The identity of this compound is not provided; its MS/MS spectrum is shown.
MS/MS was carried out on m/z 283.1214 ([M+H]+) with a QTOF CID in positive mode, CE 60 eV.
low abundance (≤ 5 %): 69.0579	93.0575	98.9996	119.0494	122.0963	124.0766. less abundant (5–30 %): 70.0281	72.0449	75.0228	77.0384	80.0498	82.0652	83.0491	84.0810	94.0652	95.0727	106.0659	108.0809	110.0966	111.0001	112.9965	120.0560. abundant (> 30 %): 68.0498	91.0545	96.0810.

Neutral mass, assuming [M+H]+: 283.1214 - 1.0073 = 282.1141 Da.
Within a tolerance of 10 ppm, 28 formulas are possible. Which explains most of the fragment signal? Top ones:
C14H19ClN2O2 +2.2 ppm, 96%
C13H19N2O3P +2.8 ppm, 96%
C12H15FN4O3 +4.6 ppm, 99%
C17H15FN2O -9.6 ppm, 96%
Tie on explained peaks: C14H19ClN2O2 vs C12H15FN4O3. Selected C14H19ClN2O2 at +2.2 ppm, RDBE 6.
Here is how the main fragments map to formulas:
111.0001 C6H4Cl+, loss of C8H16N2O2
110.0966 C7H12N+, loss of C7H8ClNO2
96.0810 C6H10N+, loss of C8H10ClNO2
91.0545 C7H7+, loss of C7H13ClN2O2
83.0491 C5H7O+, loss of C9H13ClN2O
82.0652 C5H8N+, loss of C9H12ClNO2
68.0498 C4H6N+, loss of C10H14ClNO2
Likely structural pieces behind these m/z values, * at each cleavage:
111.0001 *c1ccc(Cl)cc1
110.0966 *CCN1CC(*)C(C)C1
96.0810 *CN1CC(*)C(C)C1
82.0652 *C1CN(*)CC1C
These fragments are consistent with (3S,4S)-1-[2-(4-chlorophenoxy)ethyl]-4-methylpyrrolidine-3-carboxamide, C14H19ClN2O2 (CC1CN(CCOc2ccc(Cl)cc2)CC1C(N)=O).
